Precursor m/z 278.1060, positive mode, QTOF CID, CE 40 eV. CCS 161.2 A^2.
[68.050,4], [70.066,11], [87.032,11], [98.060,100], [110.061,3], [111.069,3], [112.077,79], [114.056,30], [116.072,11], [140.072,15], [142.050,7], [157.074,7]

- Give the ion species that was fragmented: [M+H]+
- Give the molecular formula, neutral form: C11H19NO5S
- Which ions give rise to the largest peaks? 114.056 C5H8NO2+; 112.077 C6H10NO+; 98.060 C5H8NO+
- Which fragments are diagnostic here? 70.066 = pyrrolinium (proline/pyrrolidine immonium)
- Write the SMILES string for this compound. CC(C)CS(=O)(=O)CC(=O)N1CCC(C(=O)O)C1
